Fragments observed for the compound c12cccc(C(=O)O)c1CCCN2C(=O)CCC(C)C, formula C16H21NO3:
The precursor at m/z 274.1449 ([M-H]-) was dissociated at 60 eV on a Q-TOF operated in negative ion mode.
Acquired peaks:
128.0504 100
130.0674 77
116.0508 74
115.0548 29
103.0557 18
130.0635 15
77.0407 14
90.0349 9
114.0931 8
107.0496 4
97.0674 4
Collision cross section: 172.9
